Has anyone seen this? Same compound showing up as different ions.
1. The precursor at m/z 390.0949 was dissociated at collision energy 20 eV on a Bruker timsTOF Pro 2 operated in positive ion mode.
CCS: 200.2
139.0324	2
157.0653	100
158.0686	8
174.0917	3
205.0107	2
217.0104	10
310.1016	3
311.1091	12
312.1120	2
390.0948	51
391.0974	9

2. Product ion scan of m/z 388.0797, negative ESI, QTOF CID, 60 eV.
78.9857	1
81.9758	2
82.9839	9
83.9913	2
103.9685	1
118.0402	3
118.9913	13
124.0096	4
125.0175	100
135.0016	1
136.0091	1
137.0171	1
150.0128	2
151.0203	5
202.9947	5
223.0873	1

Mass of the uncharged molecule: 389.0876 from 390.0949 as [M+H]+, 389.0870 from 388.0797 as [M-H]-.
Formula	C18H19N3O3S2
Fragments	from the [M-H]- precursor, 202.9947 C6H7N2O2S2-; 151.0203 C11H3O-; 125.0175 C5H5N2S-; 82.9839 C3HNS-
Smiles	CS(=O)(=O)Nc1nc2c(s1)CN(C(=O)c1ccc3c(c1)CCC=C3)CC2
